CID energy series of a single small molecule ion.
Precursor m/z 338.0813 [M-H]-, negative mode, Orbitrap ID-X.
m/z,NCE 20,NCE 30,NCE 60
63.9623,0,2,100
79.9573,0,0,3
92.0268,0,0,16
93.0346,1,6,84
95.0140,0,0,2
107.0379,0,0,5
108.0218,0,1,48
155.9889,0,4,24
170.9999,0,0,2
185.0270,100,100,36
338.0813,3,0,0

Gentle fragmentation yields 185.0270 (C8H9O3S-) as the main ion, while stronger fragmentation makes 63.9623 (O2S-) the main ion.
Peak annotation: 185.0270 C8H9O3S-, 155.9889 C6H4O3S-, 93.0346 C6H5O-, 92.0268 C6H4O-, 63.9623 O2S-
Molecular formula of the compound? C14H17N3O5S
Report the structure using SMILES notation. CCOc1ccc(S(=O)(=O)NC(C(=O)O)c2cnn(C)c2)cc1
